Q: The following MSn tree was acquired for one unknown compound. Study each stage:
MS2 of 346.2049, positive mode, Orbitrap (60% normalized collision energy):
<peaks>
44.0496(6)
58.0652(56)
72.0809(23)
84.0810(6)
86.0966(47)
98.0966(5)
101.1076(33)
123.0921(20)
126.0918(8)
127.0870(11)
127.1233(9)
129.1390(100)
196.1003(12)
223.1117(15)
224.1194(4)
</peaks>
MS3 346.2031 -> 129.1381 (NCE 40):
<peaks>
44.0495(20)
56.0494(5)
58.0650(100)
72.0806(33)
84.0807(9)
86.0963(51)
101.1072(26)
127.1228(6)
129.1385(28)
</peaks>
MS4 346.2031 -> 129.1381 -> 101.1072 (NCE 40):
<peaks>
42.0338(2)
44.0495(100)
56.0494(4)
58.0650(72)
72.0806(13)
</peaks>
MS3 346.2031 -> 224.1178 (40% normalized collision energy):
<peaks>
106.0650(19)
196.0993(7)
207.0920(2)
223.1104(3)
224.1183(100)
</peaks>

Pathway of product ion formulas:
C18H25FN5O+ -(C11H8FN3O)-> C7H17N2+ -(C2H4)-> C5H13N2+
- What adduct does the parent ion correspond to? [M+H]+
- Predicted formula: C18H24FN5O
- Annotation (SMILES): CCN1CCCN(C(=O)Nc2cnn(-c3ccccc3F)c2C)CC1
